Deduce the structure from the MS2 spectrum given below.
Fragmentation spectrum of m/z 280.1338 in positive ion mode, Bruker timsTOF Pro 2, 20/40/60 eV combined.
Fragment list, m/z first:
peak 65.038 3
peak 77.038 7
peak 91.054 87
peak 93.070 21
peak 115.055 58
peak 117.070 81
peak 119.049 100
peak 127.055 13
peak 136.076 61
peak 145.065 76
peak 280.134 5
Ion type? [M+H]+
Which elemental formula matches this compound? C18H17NO2
Structure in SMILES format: Cc1ccccc1C(=O)NCCc1cc2ccccc2o1
